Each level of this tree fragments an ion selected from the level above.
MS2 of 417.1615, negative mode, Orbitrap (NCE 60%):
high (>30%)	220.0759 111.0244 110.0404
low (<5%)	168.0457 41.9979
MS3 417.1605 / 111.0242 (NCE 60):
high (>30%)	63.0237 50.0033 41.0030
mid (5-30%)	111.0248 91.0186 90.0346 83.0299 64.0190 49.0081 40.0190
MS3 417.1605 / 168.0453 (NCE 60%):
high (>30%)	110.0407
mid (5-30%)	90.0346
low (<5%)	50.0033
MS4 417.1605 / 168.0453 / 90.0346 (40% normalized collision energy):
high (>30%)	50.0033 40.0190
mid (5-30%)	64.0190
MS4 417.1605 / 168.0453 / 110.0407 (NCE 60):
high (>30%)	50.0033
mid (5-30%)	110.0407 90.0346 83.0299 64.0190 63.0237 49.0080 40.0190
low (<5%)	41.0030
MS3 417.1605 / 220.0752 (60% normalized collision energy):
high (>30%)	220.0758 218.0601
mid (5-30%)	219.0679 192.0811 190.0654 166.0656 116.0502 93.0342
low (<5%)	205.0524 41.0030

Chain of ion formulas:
C25H22FN2O3-, minus C16H19FN2O3 gives C9H3-
C25H22FN2O3-, minus C14H16FNO2 gives C11H6NO-
C25H22FN2O3-, minus C10H12FNO2 gives C15H10NO-
ADDUCT	[M-H]-
FORMULA	C25H23FN2O3
SMILES	COc1ccc(C(CNC(=O)COc2ccc(F)cc2)c2c[nH]c3ccccc23)cc1
